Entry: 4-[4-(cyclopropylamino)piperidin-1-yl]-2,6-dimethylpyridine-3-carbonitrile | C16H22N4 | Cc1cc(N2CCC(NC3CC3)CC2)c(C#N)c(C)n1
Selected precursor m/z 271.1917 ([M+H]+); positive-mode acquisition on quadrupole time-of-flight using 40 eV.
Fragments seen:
104.050 4
131.061 21
133.077 2
160.088 100
171.079 2
172.087 3
186.103 30
214.134 13
